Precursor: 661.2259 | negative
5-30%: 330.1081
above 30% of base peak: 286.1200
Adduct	[2M-H]-
Formula	C16H17N3O5
Fragments	330.1081 C16H16N3O5-, 286.1200 C15H16N3O3-
Groups	carboxylic acid; amide; benzene ring; pyrazole
Smiles	O=C(O)c1ccn(-c2cccc(CNC(=O)C3COCCO3)c2)n1
Instrument	Bruker timsTOF Pro 2
Collision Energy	40 eV
Ccs	255.9
